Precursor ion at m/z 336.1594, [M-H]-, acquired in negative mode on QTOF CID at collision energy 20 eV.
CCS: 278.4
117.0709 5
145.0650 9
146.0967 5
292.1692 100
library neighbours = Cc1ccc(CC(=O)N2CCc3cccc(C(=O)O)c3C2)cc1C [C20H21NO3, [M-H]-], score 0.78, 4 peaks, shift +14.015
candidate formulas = C16H23F4NO2 (+0.5 ppm), C21H23NO3 (-3.3 ppm), C14H25F2N3O2S (+9.3 ppm); 35 CHNOPSFCl formulas within 10 ppm
formula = C21H23NO3
smiles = CC(CC(=O)N1CCCc2ccccc2C1)(C(=O)O)c1ccccc1
